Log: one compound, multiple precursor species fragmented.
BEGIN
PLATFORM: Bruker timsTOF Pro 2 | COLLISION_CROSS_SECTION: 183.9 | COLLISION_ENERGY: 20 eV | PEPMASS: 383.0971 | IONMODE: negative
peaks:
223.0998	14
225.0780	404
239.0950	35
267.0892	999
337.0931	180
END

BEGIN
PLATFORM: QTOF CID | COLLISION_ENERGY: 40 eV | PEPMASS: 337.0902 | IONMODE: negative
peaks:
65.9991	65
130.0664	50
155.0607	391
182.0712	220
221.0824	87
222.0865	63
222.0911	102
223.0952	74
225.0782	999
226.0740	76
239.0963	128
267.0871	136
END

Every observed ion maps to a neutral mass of 338.0989 from 383.0971 as [M+HCOO]-; 338.0975 from 337.0902 as [M-H]-.
1. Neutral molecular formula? C15H13F3N4O2
2. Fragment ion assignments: from the [M-H]- precursor, 225.0782 C12H9N4O-; 221.0824 C13H9N4-
3. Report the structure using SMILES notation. Cc1ccccc1-n1ncc2c(=O)n(CC(O)C(F)(F)F)cnc21
